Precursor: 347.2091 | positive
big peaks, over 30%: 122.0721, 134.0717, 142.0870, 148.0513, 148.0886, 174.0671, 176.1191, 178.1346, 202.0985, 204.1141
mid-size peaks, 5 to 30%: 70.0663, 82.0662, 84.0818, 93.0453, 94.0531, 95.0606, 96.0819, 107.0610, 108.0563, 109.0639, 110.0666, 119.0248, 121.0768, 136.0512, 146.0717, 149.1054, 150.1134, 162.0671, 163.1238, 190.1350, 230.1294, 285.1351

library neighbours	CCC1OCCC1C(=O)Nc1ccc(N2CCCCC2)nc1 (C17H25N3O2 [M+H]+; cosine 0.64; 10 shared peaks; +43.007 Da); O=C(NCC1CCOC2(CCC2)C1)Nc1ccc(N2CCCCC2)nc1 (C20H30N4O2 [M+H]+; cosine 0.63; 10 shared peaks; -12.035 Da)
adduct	[M+H]+
candidate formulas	C18H26N4O3 (+3.8 ppm), C12H27N8O2P (+6.8 ppm), C17H31ClF4 (-9.3 ppm); 28 CHNOPSFCl formulas within 10 ppm
formula	C18H26N4O3
precursor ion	C18H27N4O3+
diagnostic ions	84.0818 = tetrahydropyridinium (piperidine type)
rdbe	8
smiles	COC(=O)N1CCCC(C(=O)Nc2ccc(N3CCCCC3)nc2)C1
instrument	Bruker timsTOF Pro 2
collision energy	60 eV
ccs	187.9
